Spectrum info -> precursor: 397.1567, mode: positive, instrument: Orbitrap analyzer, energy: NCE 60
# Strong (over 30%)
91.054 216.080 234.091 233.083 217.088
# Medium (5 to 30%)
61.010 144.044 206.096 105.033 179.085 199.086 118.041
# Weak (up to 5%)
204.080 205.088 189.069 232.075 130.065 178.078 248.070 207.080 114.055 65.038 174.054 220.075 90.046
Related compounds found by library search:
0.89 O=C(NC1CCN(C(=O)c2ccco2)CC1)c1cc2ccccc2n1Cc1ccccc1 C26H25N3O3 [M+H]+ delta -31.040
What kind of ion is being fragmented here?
[M+H]+
Formula:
C22H24N2O3S
What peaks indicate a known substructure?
91.054 = benzyl/tropylium
Which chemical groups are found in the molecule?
ester, amide, methoxy, thioether, benzene ring, indole
Deduced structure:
COC(=O)C(CCSC)NC(=O)c1cc2ccccc2n1Cc1ccccc1
